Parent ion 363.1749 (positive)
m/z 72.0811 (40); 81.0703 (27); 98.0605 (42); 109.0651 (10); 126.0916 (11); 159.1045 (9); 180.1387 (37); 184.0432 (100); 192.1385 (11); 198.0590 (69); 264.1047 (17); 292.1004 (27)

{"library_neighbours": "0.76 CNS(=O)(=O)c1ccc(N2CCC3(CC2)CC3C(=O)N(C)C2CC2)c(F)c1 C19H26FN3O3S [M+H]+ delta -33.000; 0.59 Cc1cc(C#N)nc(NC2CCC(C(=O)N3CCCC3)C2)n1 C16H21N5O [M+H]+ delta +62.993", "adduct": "[M+H]+", "neutral_mass": "362.1664", "formula": "C19H26N2O3S", "smiles": "CS(=O)(=O)c1ccc(N2CCC3(CC2)CC3C(=O)N2CCCC2)cc1", "instrument": "Bruker timsTOF Pro 2", "collision_energy": "40 eV", "ccs": "192.6"}
